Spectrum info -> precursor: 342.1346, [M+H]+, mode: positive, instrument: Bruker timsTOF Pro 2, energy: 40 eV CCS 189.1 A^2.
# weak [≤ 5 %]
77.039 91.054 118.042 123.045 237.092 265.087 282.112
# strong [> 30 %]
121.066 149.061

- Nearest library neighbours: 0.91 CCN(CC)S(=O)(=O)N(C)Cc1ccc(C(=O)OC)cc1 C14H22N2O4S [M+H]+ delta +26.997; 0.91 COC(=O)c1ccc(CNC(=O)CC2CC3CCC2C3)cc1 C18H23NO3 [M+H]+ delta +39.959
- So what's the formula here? C19H19NO5
- Fragment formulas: 237.092 C16H13O2+, 149.061 C9H9O2+, 121.066 C8H9O+, 91.054 C7H7+
- Functional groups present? ester; amide; methoxy; benzene ring
- Can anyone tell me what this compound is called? methyl 4-{[2-(2,3-dihydro-1,4-benzodioxin-6-yl)acetamido]methyl}benzoate
- Molecular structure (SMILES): COC(=O)c1ccc(CNC(=O)Cc2ccc3c(c2)OCCO3)cc1
